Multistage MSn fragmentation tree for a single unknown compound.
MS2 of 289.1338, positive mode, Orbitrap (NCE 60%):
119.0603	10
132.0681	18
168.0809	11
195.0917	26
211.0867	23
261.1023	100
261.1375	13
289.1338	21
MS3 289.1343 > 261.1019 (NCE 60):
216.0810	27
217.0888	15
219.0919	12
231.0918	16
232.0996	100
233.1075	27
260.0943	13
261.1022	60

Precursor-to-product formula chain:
C19H17N2O+ -(C2H4)-> C17H13N2O+
ADDUCT	[M+H-H2O]+
FORMULA	C19H18N2O2
SMILES	c1cccc2c1OC1CCCC(Nc3ccccc3N)=C1C2=O
